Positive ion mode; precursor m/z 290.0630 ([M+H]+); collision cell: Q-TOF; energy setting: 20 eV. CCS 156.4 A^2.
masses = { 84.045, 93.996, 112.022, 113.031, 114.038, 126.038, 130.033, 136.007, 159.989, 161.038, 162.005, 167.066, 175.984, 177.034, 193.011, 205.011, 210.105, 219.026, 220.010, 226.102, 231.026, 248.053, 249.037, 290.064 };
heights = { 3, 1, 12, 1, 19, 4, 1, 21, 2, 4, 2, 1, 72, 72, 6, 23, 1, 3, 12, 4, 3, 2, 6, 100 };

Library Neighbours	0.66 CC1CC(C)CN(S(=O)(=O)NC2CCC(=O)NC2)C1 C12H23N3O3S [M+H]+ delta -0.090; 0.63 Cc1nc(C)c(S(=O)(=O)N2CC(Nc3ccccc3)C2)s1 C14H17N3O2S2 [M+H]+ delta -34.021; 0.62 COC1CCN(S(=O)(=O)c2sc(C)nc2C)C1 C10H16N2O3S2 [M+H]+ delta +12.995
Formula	C10H15N3O3S2
Smiles	CC(=O)NC1CN(S(=O)(=O)c2sc(C)nc2C)C1
